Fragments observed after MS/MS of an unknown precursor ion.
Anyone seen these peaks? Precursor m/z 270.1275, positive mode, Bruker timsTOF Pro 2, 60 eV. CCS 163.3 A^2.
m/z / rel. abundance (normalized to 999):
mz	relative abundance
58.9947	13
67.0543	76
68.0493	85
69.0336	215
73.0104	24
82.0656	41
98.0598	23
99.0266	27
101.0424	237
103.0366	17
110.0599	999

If [M+H]+ is correct, the neutral compound is 270.1275 - 1.0073 = 269.1202 Da.
There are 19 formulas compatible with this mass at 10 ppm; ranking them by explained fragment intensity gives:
C12H19N3O2S +1.6 ppm, 100%
C14H17F2NO2 -9.3 ppm, 87%
C7H14F3N7O -3.6 ppm, 85%
C12H16FN3O3 +9.9 ppm, 85%
C12H19N3O2S accounts for m/z 101.0424 as C5H9S+, something the runner-up C14H17F2NO2 cannot do.
Preferred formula C12H19N3O2S -- +1.6 ppm, RDBE 5, strongest fragment support.
Peak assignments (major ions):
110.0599 C6H8NO+, loss of C6H12N2OS
101.0424 C5H9S+, loss of C7H11N3O2
82.0656 C5H8N+, loss of C7H12N2O2S
69.0336 C4H5O+, loss of C8H15N3OS
68.0493 C4H6N+, loss of C8H14N2O2S
67.0543 C5H7+, loss of C7H13N3O2S
The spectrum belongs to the C12H19N3O2S compound C1CSC(CNC(=O)NCc2nc(C)c(C)o2)C1.
